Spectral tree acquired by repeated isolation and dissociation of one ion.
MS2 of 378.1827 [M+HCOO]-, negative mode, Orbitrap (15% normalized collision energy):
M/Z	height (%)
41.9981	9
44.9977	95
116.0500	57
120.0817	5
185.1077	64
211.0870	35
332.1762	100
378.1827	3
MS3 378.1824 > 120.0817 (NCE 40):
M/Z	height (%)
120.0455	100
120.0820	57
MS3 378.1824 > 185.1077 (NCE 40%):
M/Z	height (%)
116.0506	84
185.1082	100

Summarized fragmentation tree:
C22H24N3O3- -(C14H14N2O3)-> C8H10N-
C22H24N3O3- -(C10H11NO3)-> C12H13N2-
Question: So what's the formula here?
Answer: C21H23N3O
Question: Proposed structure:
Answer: CCc1ccc(NC(=O)N2CCCC2C(C#N)c2ccccc2)cc1
